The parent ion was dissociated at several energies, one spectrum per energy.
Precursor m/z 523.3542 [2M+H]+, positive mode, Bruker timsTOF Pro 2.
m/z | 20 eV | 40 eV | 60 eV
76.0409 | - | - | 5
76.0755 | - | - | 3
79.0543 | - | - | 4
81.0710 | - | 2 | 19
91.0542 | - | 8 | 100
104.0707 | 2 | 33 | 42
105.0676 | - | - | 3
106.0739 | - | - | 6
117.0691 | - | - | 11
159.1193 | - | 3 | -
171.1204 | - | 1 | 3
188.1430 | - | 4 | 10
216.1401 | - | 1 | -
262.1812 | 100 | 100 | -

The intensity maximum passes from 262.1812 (C16H24NO2+) at low energy to 91.0542 (C7H7+) at high energy.
1. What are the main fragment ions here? 262.1812 C16H24NO2+, 188.1430 C13H18N+, 117.0691 C9H9+, 104.0707 C4H10NO2+, 91.0542 C7H7+, 81.0710 C6H9+
2. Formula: C16H23NO2
3. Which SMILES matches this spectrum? CCOCC(=O)NC1CCC(Cc2ccccc2)C1
